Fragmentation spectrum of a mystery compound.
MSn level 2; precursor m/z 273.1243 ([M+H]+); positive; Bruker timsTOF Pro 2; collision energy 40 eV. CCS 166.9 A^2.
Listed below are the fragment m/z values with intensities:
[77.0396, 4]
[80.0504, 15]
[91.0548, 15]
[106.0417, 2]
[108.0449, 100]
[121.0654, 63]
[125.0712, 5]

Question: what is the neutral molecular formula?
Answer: C15H16N2O3
Question: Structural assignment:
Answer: COc1cccc(CC(=O)NCc2ncccc2O)c1
Question: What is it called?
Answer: N-[(3-hydroxypyridin-2-yl)methyl]-2-(3-methoxyphenyl)acetamide
